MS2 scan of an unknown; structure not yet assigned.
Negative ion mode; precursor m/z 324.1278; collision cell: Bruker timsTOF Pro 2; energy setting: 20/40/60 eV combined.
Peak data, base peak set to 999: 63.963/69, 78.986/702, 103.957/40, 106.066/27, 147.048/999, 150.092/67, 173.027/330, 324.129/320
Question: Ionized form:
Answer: [M-H]-
Question: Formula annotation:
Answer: C16H23NO4S
Question: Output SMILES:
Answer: CCOCc1cccc(NC(=O)CS(=O)(=O)C2CCCC2)c1
